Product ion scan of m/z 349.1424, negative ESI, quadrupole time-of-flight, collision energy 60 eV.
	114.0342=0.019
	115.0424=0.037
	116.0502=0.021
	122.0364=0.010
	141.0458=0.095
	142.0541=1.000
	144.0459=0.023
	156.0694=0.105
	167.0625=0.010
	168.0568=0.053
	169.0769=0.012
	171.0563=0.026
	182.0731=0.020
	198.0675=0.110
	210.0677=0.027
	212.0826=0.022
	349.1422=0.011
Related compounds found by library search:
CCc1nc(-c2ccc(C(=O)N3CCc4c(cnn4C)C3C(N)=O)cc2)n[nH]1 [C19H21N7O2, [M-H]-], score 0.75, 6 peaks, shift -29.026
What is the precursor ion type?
[M-H]-
Based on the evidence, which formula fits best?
C18H18N6O2
Candidate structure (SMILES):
Cn1cc(N2CCN(C(=O)c3ccc(-c4cn[nH]c4)cc3)CC2=O)cn1
